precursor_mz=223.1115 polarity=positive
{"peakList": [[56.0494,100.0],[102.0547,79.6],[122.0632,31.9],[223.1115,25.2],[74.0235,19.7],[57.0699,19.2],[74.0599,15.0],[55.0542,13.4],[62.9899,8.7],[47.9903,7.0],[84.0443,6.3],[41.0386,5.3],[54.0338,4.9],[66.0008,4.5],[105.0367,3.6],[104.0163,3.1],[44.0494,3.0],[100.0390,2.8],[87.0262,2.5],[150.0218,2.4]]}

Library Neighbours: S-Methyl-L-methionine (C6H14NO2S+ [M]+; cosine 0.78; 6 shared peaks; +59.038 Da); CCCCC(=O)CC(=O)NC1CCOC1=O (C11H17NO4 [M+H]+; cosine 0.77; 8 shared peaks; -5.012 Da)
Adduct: [M+H]+
Neutral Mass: 222.1038
Formula: C8H18N2O3S
Class: Amino acids, peptides, and analogues
Smiles: CCCCS(=N)(=O)CCC(N)C(=O)O
Name: l-buthionine sulfoximine
Instrument: Orbitrap ID-X, MSn scans merged into one pseudo-MS2
Collision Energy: stepped or merged NCE 15/20/40/60
